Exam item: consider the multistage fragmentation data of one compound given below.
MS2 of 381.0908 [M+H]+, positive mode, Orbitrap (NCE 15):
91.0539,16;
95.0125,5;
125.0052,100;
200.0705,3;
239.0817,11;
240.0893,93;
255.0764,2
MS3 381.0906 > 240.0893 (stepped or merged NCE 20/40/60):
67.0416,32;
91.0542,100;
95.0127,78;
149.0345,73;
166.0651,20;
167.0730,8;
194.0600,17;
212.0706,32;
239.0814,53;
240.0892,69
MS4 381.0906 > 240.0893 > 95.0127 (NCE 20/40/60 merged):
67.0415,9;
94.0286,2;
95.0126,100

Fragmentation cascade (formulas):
C20H17N2O4S+ -(C6H5O2S)-> C14H12N2O2+
Formula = C20H16N2O4S
Smiles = O=S(=O)(c1ccccc1)c1nc(-c2ccco2)oc1NCc1ccccc1
